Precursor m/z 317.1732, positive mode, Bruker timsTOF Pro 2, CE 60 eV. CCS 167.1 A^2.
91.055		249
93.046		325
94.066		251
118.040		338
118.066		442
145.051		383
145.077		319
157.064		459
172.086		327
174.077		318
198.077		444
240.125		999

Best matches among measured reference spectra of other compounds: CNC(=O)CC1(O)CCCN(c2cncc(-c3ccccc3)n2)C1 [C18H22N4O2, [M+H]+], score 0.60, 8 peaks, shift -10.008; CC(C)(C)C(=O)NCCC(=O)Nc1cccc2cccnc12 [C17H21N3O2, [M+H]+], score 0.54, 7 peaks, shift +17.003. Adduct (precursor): [M+H]+. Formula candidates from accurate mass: C17H23F3O2 (+2.9 ppm), C15H20N6O2 (+3.6 ppm), C15H28N2OS2 (+5.1 ppm), C11H26ClFN4O3 (-5.8 ppm), C10H21ClN10 (+6.3 ppm); 30 CHNOPSFCl formulas within 10 ppm. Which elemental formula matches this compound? C15H20N6O2. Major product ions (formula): 240.125 C13H14N5+; 198.077 C10H8N5+; 174.077 C8H8N5+; 172.086 C10H10N3+; 145.051 C7H5N4+; 118.040 C6H4N3+; 94.066 C6H8N+. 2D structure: CNC(=O)CC1(O)CCCN(c2cncc(-n3cccn3)n2)C1.
